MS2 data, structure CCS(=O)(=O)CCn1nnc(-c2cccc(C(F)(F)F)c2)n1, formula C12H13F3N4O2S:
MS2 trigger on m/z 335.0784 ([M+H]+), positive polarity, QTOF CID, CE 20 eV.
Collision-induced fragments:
78.013 51
93.001 65 C2H5O2S+
121.032 576
123.027 34
136.043 94
214.072 58
241.070 107 C10H8F3N4+
307.073 452
335.079 999 C12H14F3N4O2S+
CCS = 172.7
